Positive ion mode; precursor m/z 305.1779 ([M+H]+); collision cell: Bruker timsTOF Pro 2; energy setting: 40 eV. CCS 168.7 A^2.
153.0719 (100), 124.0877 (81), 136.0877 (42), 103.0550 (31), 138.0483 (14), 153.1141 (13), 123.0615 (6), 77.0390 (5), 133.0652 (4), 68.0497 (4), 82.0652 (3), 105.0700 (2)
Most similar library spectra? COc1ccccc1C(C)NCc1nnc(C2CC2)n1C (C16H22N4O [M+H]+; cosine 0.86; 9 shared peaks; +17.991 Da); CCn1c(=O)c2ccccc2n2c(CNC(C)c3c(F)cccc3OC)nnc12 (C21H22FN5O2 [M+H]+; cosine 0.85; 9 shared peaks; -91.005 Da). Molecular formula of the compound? C16H21FN4O. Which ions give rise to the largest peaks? 153.0719 C9H10FO+; 123.0615 C8H8F+; 77.0390 C6H5+. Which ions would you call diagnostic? 77.0390 = phenyl. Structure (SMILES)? COc1cccc(F)c1C(C)NCc1nnc(C2CC2)n1C.
